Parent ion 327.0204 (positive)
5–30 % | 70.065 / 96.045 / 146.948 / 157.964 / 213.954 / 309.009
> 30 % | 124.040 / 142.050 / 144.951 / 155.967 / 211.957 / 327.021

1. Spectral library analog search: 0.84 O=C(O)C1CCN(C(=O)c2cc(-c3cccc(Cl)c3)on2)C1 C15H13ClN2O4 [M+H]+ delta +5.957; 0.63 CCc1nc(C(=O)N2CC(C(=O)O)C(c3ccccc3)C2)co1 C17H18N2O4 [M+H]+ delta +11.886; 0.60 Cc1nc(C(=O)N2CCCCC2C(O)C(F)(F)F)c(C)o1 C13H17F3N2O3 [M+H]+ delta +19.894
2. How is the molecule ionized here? [M+H]+
3. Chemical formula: C13H11ClN2O4S
4. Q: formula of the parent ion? C13H12ClN2O4S+
5. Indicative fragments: 70.065 = pyrrolinium (proline/pyrrolidine immonium)
6. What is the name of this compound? 1-[5-(5-chlorothiophen-2-yl)-1,2-oxazole-3-carbonyl]pyrrolidine-3-carboxylic acid
7. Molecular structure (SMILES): O=C(O)C1CCN(C(=O)c2cc(-c3ccc(Cl)s3)on2)C1
8. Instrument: Bruker timsTOF Pro 2
9. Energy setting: 20/40/60 eV combined
10. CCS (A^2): 173.3
